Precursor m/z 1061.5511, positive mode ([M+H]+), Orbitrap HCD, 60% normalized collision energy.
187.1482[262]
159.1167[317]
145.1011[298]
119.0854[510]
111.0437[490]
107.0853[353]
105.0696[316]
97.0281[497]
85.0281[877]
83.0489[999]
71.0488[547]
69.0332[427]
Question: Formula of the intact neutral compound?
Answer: C52H84O22
Question: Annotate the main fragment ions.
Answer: 111.0437 C6H7O2+; 97.0281 C5H5O2+; 85.0281 C4H5O2+; 83.0489 C5H7O+; 71.0488 C4H7O+
Question: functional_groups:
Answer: ester, alcohol, glycoside
Question: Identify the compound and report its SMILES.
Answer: CC1OC(OC2C(O)COC(OC3C(C)OC(OC4C(OC(=O)C56CCC(C)(C)CC5C5=CCC7C8(C)CC(O)C(O)C(C)(CO)C8C(O)CC7(C)C5(C)CC6)OCC(O)C4O)C(O)C3O)C2O)C(O)C(O)C1O
